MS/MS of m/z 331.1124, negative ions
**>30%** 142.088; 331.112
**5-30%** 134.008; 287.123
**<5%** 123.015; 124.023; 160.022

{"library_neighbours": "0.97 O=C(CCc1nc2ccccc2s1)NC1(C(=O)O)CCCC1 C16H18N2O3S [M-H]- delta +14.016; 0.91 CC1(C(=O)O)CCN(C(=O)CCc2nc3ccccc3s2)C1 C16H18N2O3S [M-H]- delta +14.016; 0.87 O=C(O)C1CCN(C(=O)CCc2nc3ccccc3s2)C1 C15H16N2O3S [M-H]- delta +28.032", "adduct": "[M-H]-", "neutral_mass": "332.1195", "candidate_formulas": "C17H20N2O3S (+0.6 ppm), C13H24F3O2PS (+3.0 ppm), C12H21ClN6OS (+3.2 ppm), C11H23Cl2FN4O2 (+4.4 ppm), C17H23ClF2S (+5.9 ppm); 72 CHNOPSFCl formulas within 10 ppm", "formula": "C17H20N2O3S", "fragments": "287.123 C16H19N2OS-, 142.088 C7H12NO2-, 134.008 C7H4NS-", "smiles": "O=C(CCc1nc2ccccc2s1)NC1(C(=O)O)CCCCC1", "name": "1-[3-(1,3-benzothiazol-2-yl)propanamido]cyclohexane-1-carboxylic acid", "instrument": "Bruker timsTOF Pro 2", "collision_energy": "20/40/60 eV combined", "ccs": "188.4"}
